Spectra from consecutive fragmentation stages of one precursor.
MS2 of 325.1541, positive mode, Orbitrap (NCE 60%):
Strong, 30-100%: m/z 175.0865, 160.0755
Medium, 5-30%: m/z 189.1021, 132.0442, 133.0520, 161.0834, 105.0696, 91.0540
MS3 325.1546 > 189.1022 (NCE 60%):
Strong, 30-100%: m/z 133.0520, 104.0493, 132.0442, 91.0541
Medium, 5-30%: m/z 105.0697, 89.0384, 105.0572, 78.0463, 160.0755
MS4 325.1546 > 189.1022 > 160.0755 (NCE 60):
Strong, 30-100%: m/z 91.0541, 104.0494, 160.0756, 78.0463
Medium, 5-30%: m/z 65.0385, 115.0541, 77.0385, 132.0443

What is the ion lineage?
C19H21N2O3+ -(C8H8O2)-> C11H13N2O+ -(CH3N)-> C10H10NO+
1. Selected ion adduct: [M+H]+
2. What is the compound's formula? C19H20N2O3
3. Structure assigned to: N'-(8-methyl-2,3-dihydro-4H-chromen-4-ylidene)-2-(4-methylphenoxy)acetohydrazide
4. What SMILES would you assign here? Cc1ccc(OCC(=O)NN=C2CCOc3c(C)cccc32)cc1
